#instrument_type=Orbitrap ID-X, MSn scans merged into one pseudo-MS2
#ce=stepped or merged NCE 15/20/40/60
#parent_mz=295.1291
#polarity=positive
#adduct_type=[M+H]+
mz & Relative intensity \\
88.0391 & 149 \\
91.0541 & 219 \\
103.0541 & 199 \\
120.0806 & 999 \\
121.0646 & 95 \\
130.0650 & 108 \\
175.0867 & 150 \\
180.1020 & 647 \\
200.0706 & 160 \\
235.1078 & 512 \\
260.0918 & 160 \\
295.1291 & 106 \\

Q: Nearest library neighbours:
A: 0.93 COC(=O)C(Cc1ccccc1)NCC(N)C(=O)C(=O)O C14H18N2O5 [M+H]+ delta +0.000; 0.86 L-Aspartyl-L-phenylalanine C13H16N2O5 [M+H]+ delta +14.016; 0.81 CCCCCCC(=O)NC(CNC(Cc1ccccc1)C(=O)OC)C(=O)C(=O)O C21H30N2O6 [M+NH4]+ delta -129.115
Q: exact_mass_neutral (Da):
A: 294.1216
Q: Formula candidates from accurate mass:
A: C10H14F4N6 (+0.7 ppm), C14H18N2O5 (+0.9 ppm), C7H15F5N6O (-3.2 ppm), C9H19ClN6O3 (+3.8 ppm), C7H16ClFN10 (-4.7 ppm); 16 CHNOPSFCl formulas within 5 ppm
Q: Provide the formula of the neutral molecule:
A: C14H18N2O5
Q: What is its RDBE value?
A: 7
Q: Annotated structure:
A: COC(=O)C(Cc1ccccc1)NC(=O)C(N)CC(=O)O
Q: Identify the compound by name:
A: aspartame
